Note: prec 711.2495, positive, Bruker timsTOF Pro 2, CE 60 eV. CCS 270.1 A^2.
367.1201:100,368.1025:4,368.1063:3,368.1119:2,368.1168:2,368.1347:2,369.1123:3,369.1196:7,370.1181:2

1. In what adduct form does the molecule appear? [2M+Na]+
2. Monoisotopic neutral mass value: 344.1307
3. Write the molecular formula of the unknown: C17H20N4O2S
